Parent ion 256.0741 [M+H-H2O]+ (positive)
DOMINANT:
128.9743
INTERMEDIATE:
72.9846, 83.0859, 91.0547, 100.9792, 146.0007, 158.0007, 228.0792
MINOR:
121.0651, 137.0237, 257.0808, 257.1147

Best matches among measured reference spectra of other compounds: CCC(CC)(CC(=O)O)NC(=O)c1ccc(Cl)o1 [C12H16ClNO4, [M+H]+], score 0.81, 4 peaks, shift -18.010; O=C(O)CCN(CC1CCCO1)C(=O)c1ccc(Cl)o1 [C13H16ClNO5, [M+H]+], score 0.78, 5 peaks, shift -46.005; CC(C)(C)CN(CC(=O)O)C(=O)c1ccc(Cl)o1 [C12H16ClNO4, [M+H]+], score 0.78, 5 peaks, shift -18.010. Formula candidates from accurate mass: C13H11F4NO (-1.1 ppm), C8H17FNO6P (-1.3 ppm), C12H16ClNO4 (+2.2 ppm), C9H18F2NO2PS (+3.6 ppm), C11H13F2N3OS (+9.7 ppm); 33 CHNOPSFCl formulas within 10 ppm. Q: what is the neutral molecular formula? C12H16ClNO4. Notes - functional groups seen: carboxylic acid, amide, furan, aryl chloride. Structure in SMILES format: c1cc(Cl)oc1C(=O)NCC(CC)(CC)C(=O)O. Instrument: Bruker timsTOF Pro 2. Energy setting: stepped 20/40/60 eV. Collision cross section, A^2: 159.6.
